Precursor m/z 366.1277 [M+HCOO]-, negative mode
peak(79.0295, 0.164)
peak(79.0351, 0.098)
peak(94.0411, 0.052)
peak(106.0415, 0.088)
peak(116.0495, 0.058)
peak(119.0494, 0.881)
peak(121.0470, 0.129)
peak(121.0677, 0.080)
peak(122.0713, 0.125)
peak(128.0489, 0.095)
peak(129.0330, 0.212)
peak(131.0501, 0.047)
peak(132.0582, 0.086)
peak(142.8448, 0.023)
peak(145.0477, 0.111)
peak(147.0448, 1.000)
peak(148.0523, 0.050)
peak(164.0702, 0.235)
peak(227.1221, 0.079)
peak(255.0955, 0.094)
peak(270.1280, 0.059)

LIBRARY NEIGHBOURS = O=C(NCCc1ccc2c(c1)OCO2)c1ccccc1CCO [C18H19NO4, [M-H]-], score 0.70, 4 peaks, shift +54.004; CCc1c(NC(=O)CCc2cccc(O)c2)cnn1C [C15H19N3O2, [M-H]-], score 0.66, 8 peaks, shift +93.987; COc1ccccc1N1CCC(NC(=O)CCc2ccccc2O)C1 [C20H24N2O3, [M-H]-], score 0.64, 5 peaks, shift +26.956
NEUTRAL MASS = 321.1289
CANDIDATE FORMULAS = C16H17F2N3O2 (+1.9 ppm), C21H20ClN (+3.3 ppm), C8H22ClF2N7S (-5.9 ppm); 41 CHNOPSFCl formulas within 10 ppm
FORMULA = C16H17F2N3O2
PRECURSOR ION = C17H18F2N3O4-
SMILES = CC(NC(=O)CCc1cccc(OC(F)F)c1)c1cnccn1
INSTRUMENT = Bruker timsTOF Pro 2
COLLISION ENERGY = 60 eV
CCS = 191.2
